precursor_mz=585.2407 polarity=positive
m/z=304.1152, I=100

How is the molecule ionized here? [2M+Na]+. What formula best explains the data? C14H19NO5. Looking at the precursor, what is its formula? C28H38N2NaO10+. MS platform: Bruker timsTOF Pro 2. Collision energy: 20/40/60 eV combined. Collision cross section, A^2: 235.9.
